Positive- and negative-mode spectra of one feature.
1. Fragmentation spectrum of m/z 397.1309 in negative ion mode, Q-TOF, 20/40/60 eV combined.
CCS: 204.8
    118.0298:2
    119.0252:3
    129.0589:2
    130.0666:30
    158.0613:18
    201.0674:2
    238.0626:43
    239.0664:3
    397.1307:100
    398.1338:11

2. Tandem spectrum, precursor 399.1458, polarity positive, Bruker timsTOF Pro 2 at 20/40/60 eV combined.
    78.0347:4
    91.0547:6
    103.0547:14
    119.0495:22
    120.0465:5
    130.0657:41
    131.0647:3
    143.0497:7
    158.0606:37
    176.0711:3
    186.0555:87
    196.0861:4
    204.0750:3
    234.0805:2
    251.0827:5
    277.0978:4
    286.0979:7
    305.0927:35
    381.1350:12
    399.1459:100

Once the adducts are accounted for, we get 398.1382 from 397.1309 as [M-H]-, 398.1385 from 399.1458 as [M+H]+.
Q: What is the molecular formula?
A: C23H18N4O3
Q: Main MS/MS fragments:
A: from the [M-H]- precursor, 238.0626 C13H8N3O2-; 158.0613 C10H8NO-; 130.0666 C9H8N-
Q: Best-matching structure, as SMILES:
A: Cc1ccc(-c2ocnc2C(=O)Nc2cccc(C(=O)Nc3ccccn3)c2)cc1
